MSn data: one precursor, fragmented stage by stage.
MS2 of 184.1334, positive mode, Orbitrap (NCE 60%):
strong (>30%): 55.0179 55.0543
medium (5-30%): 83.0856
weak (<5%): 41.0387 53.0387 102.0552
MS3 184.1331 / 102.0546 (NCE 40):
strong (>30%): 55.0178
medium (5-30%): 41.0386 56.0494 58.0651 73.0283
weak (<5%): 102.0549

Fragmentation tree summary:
C10H18NO2+, minus C6H10 gives C4H8NO2+
ADDUCT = [M+H]+
FORMULA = C10H17NO2
SMILES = O=C(O)C1CN(C2CCCCC2)C1
